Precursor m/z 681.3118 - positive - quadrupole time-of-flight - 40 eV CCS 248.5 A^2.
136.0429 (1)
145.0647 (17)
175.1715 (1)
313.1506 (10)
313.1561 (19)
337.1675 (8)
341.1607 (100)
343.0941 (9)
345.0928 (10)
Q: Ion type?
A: [2M+H]+
Q: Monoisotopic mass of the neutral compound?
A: 340.1535
Q: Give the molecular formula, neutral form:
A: C18H20N4O3
Q: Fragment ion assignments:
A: 341.1607 C18H21N4O3+; 145.0647 C10H9O+
Q: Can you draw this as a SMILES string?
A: C(=O)(O)C1CC(NC(=O)c2ccc(C3CC3)cc2)C(n2ccnn2)C1
Q: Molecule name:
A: (3R,4S)-3-(4-cyclopropylbenzamido)-4-(1H-1,2,3-triazol-1-yl)cyclopentane-1-carboxylic acid
